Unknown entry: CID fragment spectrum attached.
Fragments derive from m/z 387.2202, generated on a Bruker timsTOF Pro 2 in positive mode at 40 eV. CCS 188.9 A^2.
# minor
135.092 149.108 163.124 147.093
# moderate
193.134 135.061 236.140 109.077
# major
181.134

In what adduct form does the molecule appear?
[M+H]+
Suggest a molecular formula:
C21H27FN4O2
Annotation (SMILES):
CCn1nccc1C1OCCCC1CNC(=O)NC1c2ccccc2CC1F
